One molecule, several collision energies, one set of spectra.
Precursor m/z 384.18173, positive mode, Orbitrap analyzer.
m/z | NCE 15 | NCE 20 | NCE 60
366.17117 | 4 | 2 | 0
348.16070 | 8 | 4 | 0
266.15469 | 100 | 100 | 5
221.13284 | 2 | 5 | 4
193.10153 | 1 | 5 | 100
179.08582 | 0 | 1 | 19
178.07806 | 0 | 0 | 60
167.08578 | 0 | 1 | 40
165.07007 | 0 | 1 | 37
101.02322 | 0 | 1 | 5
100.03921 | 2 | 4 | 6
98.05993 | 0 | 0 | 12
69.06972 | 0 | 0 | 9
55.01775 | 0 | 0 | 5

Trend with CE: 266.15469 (C18H20NO+) dominant early, 193.10153 (C15H13+) dominant late.
1. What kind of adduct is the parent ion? [M+H]+
2. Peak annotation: 266.15469 C18H20NO+, 193.10153 C15H13+, 179.08582 C14H11+, 178.07806 C14H10+, 167.08578 C13H11+, 165.07007 C13H9+, 98.05993 C5H8NO+
3. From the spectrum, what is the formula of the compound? C22H25NO5
4. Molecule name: Sacubitrilat
5. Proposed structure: CC(CC(Cc1ccc(-c2ccccc2)cc1)NC(=O)CCC(=O)O)C(=O)O
